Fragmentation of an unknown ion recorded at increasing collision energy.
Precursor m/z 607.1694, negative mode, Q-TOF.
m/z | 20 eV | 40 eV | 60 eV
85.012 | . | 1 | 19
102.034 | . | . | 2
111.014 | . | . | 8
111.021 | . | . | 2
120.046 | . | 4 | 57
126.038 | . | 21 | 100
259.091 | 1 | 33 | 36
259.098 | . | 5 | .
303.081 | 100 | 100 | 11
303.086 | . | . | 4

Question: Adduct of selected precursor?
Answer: [2M-H]-
Question: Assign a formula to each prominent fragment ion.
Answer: 259.091 C14H15N2OS-; 126.038 C6H8NS-; 120.046 C7H6NO-
Question: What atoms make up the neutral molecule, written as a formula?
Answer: C15H16N2O3S
Question: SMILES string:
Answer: Cc1nc(C)c(CCNC(=O)c2cccc(C(=O)O)c2)s1
